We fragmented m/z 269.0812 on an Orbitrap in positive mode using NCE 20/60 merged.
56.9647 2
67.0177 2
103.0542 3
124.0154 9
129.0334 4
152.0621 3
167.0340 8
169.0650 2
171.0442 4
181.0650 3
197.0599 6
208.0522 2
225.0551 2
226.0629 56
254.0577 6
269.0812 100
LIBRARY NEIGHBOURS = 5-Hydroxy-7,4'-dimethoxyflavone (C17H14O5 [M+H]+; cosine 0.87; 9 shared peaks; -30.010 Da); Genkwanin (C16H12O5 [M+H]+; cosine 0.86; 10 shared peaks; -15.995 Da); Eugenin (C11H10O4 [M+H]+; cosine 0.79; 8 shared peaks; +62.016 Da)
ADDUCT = [M+H]+
FORMULA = C16H12O4
FRAGMENTS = 254.0577 C15H10O4+, 226.0629 C14H10O3+, 129.0334 C9H5O+
NEUTRAL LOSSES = CH3 (a methyl radical) to 254.0577
CLASS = O-methylated flavonoids
NP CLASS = Shikimates and Phenylpropanoids; Flavonoids
SMILES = COc1cc(O)c2c(=O)cc(-c3ccccc3)oc2c1
NAME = Tectochrysin
